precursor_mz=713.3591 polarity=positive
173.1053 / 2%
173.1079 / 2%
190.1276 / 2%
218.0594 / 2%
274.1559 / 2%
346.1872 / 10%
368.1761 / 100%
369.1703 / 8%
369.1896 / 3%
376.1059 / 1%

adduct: [2M+Na]+
neutral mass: 345.1853
formula: C19H24FN3O2
precursor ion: C38H48F2N6NaO4+
rdbe: 9
smiles: CCN(C(=O)NC(C)COc1ccccc1F)C(C)c1cccnc1
instrument: Bruker timsTOF Pro 2
collision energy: stepped 20/40/60 eV
ccs: 254.5
